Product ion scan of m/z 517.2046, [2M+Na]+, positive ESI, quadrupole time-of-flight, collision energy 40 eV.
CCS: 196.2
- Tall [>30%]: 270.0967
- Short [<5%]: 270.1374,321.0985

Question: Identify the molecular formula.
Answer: C11H13N5O2
Question: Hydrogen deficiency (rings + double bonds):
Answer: 8
